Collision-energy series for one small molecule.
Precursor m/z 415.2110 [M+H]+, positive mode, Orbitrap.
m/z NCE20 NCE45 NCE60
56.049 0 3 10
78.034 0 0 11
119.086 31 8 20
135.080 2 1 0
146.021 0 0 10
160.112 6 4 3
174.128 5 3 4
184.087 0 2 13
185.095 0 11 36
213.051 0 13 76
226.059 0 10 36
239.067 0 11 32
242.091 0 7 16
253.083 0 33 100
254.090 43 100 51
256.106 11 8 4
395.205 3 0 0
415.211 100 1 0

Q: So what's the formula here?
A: C23H25F3N4
Q: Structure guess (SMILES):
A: FC(F)(F)c1c(CN2CCC(c3ccccc3)CC2)ccn2c(CC3CC3)nnc12
